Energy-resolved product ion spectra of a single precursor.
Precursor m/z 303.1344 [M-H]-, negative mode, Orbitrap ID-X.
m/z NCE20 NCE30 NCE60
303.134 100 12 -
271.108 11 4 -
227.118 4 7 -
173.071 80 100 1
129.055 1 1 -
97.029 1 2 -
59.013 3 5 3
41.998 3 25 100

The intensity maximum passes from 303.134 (C16H19N2O4-) at low energy to 41.998 (CNO-) at high energy.
fragments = 271.108 C15H15N2O3-, 173.071 C10H9N2O-, 41.998 CNO-
formula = C16H20N2O4
smiles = c1cc2c(C(=O)NC(C)(COC)CC(=O)O)cccc2n1C
